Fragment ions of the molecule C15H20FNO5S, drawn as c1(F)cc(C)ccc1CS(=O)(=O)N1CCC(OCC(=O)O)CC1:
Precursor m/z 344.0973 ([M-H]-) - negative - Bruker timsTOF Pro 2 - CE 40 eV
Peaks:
71.0506 , 2 / 75.0094 , 9 / 85.0660 , 3 / 106.0664 , 2 / 134.0611 , 9 / 158.0824 , 100 / 182.0278 , 8
Collision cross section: 174.9
